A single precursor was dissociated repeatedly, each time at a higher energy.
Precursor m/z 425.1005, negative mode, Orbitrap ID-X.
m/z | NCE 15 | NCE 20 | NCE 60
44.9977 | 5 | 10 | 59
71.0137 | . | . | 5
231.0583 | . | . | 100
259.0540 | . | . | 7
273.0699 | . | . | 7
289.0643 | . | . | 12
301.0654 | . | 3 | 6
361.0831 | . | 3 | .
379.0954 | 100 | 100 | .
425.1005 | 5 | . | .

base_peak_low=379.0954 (C19H20ClO6-); base_peak_high=231.0583 (C14H12ClO-)
{"adduct": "[M+HCOO]-", "fragments": "379.0954 C19H20ClO6-; 289.0643 C16H14ClO3-; 231.0583 C14H12ClO-", "formula": "C19H21ClO6", "smiles": "OCC1OC(c2ccc(Cl)c(Cc3ccc(O)cc3)c2)C(O)C(O)C1O"}
